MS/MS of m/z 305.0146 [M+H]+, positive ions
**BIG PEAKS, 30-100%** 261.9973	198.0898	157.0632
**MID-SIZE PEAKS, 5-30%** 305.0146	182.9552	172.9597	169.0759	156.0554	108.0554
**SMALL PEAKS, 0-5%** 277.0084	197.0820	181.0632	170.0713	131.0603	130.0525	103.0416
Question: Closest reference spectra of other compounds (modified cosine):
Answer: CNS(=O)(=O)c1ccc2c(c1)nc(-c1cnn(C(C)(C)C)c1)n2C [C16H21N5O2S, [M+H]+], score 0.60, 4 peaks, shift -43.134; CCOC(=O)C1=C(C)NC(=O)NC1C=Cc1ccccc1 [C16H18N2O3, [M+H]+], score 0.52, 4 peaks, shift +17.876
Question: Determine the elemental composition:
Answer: C11H9BrN6
Question: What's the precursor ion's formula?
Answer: C11H10BrN6+
Question: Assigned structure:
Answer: n1nc(-c2cn[nH]c2C)n(-c2ccc(Br)cc2)n1
Question: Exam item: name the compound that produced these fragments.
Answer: 1-(4-bromophenyl)-5-(3-methyl-1H-pyrazol-4-yl)-1H-tetraazole
Question: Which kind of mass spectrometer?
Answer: Orbitrap ID-X
Question: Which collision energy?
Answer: stepped or merged NCE 20/30/60
